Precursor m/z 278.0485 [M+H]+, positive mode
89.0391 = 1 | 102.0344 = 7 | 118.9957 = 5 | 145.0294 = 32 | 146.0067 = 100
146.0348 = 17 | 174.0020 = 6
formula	C13H11NO4S
smiles	CCOC(=O)c1nc(-c2ccc3c(c2)OCO3)cs1
instrument	Bruker timsTOF Pro 2
collision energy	60 eV
ccs	159.8
